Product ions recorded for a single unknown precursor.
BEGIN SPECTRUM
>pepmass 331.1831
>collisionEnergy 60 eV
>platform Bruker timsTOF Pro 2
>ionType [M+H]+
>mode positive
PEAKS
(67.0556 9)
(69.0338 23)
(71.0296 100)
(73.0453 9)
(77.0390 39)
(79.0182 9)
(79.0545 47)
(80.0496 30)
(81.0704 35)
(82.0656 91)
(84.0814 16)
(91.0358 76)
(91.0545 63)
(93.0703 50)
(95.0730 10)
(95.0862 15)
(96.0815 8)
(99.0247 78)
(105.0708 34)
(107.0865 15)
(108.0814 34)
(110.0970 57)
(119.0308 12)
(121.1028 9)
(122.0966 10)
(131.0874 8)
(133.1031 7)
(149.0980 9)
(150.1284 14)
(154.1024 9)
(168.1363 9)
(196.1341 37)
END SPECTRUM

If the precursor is [M+H]+, then M = 331.1831 - 1.0073 = 330.1758 Da.
Taking C16H24F2N2O3 from the 39 candidates at 10 ppm (+1.0 ppm error, RDBE 5).
Fragment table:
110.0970 C7H12N+, loss of C9H13F2NO3
91.0545 C7H7+, loss of C9H18F2N2O3
91.0358 C4H5F2+, loss of C12H20N2O3
82.0656 C5H8N+, loss of C11H17F2NO3
71.0296 C4H4F+, loss of C12H21FN2O3
Fragment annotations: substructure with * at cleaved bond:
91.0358 *C1CC(F)(F)C1
82.0656 *C1CCN(*)CC1
We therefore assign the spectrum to NC(=O)C1CCOC1CC1CCN(C(=O)C2CC(F)(F)C2)CC1, a compound of formula C16H24F2N2O3.
